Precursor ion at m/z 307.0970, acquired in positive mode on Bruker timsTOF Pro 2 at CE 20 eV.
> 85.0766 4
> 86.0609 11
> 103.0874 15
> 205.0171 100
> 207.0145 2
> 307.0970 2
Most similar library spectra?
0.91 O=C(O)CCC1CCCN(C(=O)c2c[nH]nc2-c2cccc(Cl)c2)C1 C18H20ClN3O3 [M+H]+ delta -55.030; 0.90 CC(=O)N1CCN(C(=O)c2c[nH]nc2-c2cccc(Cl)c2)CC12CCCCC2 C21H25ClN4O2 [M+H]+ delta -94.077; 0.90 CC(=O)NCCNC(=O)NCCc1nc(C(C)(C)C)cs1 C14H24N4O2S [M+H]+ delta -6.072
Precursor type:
[M+H]+
Neutral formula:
C14H15ClN4O2
Determine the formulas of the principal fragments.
205.0171 C10H6ClN2O+, 103.0874 C4H11N2O+, 86.0609 C4H8NO+, 85.0766 C4H9N2+
Write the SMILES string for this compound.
O=C(N)CCCNC(=O)c1c[nH]nc1-c1cccc(Cl)c1
